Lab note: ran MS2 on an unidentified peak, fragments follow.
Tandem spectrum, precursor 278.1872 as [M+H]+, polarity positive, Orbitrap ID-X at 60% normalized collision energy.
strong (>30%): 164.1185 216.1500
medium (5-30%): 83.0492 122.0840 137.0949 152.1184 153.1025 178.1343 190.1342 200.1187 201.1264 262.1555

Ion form [M+H]+; neutral M computed as 278.1872 - 1.0073 = 277.1799.
Searched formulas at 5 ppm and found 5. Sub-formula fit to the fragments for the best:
C8H23N9S +0.8 ppm, 14%
C12H24FN3O3 -0.9 ppm, 4%
C13H28NO3P -2.7 ppm, 4%
C15H23N3O2 +3.2 ppm, 93%
C14H28ClNO2 -3.4 ppm, 0%
For C15H23N3O2, m/z 216.1500 corresponds to C13H18N3+; C8H23N9S offers no such fragment.
Result: C15H23N3O2 explains the most MS/MS signal at +3.2 ppm, RDBE 6.
Observed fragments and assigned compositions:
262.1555 C14H20N3O2+, loss of CH4
216.1500 C13H18N3+, loss of C2H6O2
200.1187 C12H14N3+, loss of C3H10O2
190.1342 C11H16N3+, loss of C4H8O2
164.1185 C9H14N3+, loss of C6H10O2
152.1184 C8H14N3+, loss of C7H10O2
137.0949 C7H11N3+, loss of C8H13O2
122.0840 C7H10N2+, loss of C8H14NO2
83.0492 C5H7O+, loss of C10H17N3O
Which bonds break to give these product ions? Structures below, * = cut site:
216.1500 *C1CCN(c2nc(C)cc(C(C)C)n2)CC1
152.1184 *N(*)c1nc(C)cc(C(C)C)n1
Solution: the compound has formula C15H23N3O2 and SMILES Cc1cc(C(C)C)nc(N2CCC(CC(=O)O)CC2)n1.
